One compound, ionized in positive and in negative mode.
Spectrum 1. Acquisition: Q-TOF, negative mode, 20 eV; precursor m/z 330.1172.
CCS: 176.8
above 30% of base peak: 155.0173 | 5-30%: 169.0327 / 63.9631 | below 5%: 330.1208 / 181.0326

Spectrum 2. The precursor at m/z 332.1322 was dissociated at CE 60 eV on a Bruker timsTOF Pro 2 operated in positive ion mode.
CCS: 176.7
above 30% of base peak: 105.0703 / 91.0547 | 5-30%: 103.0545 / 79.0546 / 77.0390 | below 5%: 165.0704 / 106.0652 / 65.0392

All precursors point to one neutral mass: 331.1245 from 330.1172 as [M-H]-, 331.1249 from 332.1322 as [M+H]+.
Question: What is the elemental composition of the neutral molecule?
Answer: C18H21NO3S
Question: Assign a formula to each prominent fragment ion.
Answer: from the [M-H]- precursor, 181.0326 C9H9O2S-; 169.0327 C8H9O2S-; 155.0173 C7H7O2S-; 63.9631 O2S-
Question: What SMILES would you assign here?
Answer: c1ccccc1CS(=O)(=O)CCNC(=O)Cc1ccccc1C
